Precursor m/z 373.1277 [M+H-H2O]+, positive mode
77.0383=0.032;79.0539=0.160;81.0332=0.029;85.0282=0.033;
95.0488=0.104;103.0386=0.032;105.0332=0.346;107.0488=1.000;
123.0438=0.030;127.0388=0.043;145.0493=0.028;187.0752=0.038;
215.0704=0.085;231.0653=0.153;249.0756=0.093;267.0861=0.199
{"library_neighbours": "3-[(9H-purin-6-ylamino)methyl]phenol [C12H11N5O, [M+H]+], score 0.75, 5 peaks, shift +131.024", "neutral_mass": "390.1315", "formula": "C20H22O8", "smiles": "OC1C(Oc2ccccc2CO)OC(COC(=O)c2ccccc2)C(O)C1O", "name": "Populin", "instrument": "Orbitrap ID-X", "collision_energy": "stepped or merged NCE 15/20/60"}
